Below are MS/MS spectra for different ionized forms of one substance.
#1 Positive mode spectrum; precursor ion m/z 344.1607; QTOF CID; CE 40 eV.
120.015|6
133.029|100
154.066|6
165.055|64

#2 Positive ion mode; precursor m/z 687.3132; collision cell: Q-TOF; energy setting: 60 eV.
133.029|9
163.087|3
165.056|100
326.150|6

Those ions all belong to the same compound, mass 343.1534 from 344.1607 as [M+H]+; 343.1530 from 687.3132 as [2M+H]+.
Q: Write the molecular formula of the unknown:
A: C18H21N3O4
Q: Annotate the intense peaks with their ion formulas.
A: from the [M+H]+ precursor, 165.055 C9H9O3+; 133.029 C8H5O2+
Q: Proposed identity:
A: 5-{[(1-cyclopentyl-1H-pyrazol-3-yl)formamido]methyl}-2-methoxybenzoic acid
Q: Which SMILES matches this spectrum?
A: COc1ccc(CNC(=O)c2ccn(C3CCCC3)n2)cc1C(=O)O
